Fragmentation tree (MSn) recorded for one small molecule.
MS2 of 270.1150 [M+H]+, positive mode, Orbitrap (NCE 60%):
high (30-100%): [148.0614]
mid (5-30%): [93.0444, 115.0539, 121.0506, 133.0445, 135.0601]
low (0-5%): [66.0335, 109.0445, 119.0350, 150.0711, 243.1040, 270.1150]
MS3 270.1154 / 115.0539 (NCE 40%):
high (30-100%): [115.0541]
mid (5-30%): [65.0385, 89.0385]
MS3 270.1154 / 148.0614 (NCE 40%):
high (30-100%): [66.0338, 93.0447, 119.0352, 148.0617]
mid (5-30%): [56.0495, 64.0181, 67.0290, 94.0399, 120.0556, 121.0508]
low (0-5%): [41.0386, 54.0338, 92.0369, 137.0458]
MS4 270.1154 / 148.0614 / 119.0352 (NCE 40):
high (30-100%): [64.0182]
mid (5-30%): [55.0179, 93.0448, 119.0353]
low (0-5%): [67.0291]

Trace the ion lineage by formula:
C14H13FN5+, minus C5H6FN5 gives C9H7+
C14H13FN5+, minus C8H7F gives C6H6N5+, minus CH3N gives C5H3N4+
formula: C14H12FN5
smiles: Fc1cccc2c1CN(c1ncnc3[nH]ncc13)CC2
